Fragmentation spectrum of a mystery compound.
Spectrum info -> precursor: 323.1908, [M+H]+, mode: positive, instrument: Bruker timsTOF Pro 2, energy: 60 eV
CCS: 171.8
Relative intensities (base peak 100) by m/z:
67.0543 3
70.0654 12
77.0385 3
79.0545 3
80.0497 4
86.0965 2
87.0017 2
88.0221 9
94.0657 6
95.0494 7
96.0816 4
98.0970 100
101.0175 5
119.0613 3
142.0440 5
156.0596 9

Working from [M+H]+: M = 323.1908 - 1.0073 = 322.1835 Da.
formula_candidates=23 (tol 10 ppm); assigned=C16H26N4OS; error=+2.5 ppm; rdbe=6
Fragment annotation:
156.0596 C6H10N3S+, loss of C10H17NO
98.0970 C6H12N+, loss of C10H15N3OS
95.0494 C6H7O+, loss of C10H20N4S
94.0657 C6H8N+, loss of C10H19N3OS
70.0654 C4H8N+, loss of C12H19N3OS; pyrrolinium (proline/pyrrolidine immonium)
Bond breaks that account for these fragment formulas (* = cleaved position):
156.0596 *CN(C*)c1nc(CC)ns1
98.0970 *CN1CCCCC1
Correct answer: CCc1nsc(N2CC3COCC3(CN3CCCCC3)C2)n1 with formula C16H26N4OS
